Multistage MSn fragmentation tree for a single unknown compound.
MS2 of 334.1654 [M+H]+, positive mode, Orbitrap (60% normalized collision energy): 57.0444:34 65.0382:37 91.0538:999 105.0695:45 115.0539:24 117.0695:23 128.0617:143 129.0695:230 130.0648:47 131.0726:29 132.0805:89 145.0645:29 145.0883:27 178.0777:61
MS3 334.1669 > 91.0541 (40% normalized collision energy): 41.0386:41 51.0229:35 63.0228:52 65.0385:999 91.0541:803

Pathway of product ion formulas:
C19H20N5O+ -(C12H13N5O)-> C7H7+
formula	C19H19N5O
smiles	O=C(Cn1cnnn1)N1CCc2ccccc2C1Cc1ccccc1
